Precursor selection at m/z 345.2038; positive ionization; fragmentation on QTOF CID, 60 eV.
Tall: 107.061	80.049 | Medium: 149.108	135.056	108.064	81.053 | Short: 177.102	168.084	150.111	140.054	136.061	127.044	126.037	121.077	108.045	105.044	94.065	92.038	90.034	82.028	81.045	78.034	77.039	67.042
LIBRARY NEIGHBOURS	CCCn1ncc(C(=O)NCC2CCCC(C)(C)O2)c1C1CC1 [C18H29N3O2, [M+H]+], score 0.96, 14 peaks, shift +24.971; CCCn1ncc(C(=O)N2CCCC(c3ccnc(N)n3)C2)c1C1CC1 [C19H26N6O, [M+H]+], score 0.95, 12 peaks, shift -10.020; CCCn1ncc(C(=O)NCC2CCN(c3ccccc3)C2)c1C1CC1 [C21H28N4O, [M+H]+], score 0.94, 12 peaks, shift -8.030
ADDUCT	[M+H]+
CANDIDATE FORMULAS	C17H24N6O2 (+1.3 ppm), C12H27F3N6S (-1.4 ppm), C9H29ClN10S (-6.0 ppm), C10H29FN8S2 (+7.1 ppm); 38 CHNOPSFCl formulas within 10 ppm
FORMULA	C17H24N6O2
SMILES	CCCn1ncc(C(=O)N2CCCC(c3nc(=O)[nH][nH]3)C2)c1C1CC1
NAME	5-[1-(5-cyclopropyl-1-propyl-1H-pyrazole-4-carbonyl)piperidin-3-yl]-2,3-dihydro-1H-1,2,4-triazol-3-one
